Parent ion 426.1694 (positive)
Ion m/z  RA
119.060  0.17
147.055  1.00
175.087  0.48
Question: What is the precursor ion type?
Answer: [M+H]+
Question: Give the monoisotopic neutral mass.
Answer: 425.1619
Question: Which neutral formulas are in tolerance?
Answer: C22H24ClN5O2 (+0.6 ppm), C13H25F5N5O3P (+1.4 ppm), C13H30Cl2FN5O5 (+3.1 ppm), C14H22F3N7O5 (-3.1 ppm); 81 CHNOPSFCl formulas within 5 ppm
Question: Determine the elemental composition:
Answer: C22H24ClN5O2
Question: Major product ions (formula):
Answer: 175.087 C10H11N2O+, 147.055 C8H7N2O+, 119.060 C7H7N2+
Question: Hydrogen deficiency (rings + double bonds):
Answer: 13
Question: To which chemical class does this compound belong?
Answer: Organoheterocyclic compounds > Benzimidazoles
Question: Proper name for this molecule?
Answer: domperidone
Question: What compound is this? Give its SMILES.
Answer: O=c1[nH]c2ccccc2n1CCCN1CCC(n2c(=O)[nH]c3cc(Cl)ccc32)CC1
Question: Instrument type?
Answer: Orbitrap ID-X
Question: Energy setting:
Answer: NCE 60
